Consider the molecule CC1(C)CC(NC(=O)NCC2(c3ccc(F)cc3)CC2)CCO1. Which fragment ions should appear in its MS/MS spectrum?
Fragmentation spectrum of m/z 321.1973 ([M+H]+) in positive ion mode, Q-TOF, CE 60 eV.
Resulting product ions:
- Abundant, >30%: 109.0452
- Less abundant, 5-30%: 67.0540; 69.0697; 74.0600; 95.0859; 101.0380; 121.0455; 124.0564; 134.0526; 137.0643; 149.0765; 159.0796; 166.1028; 201.0778
- Low abundance, <5%: 122.0408; 129.0704; 136.0548; 147.0615; 158.0725
CCS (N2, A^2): 171.5
